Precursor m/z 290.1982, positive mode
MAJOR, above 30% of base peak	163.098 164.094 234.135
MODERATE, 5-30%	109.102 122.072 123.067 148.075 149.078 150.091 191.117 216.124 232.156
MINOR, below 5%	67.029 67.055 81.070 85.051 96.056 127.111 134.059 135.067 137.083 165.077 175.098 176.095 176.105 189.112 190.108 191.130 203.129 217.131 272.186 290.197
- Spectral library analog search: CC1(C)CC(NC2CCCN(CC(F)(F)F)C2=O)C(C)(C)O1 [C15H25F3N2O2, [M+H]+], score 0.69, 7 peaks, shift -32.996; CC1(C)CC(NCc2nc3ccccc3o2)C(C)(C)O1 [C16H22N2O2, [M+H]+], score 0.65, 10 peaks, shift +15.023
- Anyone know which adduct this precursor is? [M+H]+
- What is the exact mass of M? 289.1903
- Formula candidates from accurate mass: C15H23N5O (+2.3 ppm), C14H28ClN3O (-4.0 ppm), C10H23F4N5 (+6.8 ppm), C12H27N5OS (-9.4 ppm); 8 CHNOPSFCl formulas within 10 ppm
- So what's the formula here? C15H23N5O
- Can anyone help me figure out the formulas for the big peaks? 272.186 C15H22N5+, 234.135 C11H16N5O+, 232.156 C12H18N5+, 216.124 C11H14N5+, 164.094 C7H10N5+, 109.102 C8H13+, 81.070 C6H9+, 67.055 C5H7+
- Loss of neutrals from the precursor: H2O (water) to 272.186
- What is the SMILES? CCc1cc(NC2CC(C)(C)OC2(C)C)n2ncnc2n1
- Which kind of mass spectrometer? Bruker timsTOF Pro 2
- CE: 40 eV
- Collision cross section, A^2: 174.2
